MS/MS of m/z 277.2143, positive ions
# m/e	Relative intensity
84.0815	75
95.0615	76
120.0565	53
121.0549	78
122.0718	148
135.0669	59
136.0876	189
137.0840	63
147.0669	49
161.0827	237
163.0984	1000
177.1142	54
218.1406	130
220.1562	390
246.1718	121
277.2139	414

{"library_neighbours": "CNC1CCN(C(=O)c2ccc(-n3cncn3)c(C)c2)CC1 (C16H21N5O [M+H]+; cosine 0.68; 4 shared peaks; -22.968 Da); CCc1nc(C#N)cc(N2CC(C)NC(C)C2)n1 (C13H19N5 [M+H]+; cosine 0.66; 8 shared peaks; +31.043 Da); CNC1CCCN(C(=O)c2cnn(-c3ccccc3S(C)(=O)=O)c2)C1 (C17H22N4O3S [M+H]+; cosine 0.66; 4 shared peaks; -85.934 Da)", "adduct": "[M+H]+", "formula": "C14H24N6", "precursor_ion": "C14H25N6+", "rdbe": "6", "smiles": "CN1CCN(c2nccnc2N2CCN(C)CC2)CC1", "instrument": "Bruker timsTOF Pro 2", "collision_energy": "stepped 20/40/60 eV"}
